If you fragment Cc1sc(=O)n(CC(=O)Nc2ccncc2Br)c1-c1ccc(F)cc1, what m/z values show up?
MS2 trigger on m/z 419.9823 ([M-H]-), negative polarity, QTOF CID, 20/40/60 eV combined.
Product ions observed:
78.919  0.38 (Br-)
91.030  0.09 (C5H3N2-)
160.056  0.03
160.059  0.02
170.957  0.25 (C5H4BrN2-)
188.052  0.13
188.060  0.02
206.033  0.02
208.024  0.07 (C10H7FNOS-)
222.039  0.16 (C11H9FNOS-)
342.004  0.06
419.982  1.00 (C17H12BrFN3O2S-)
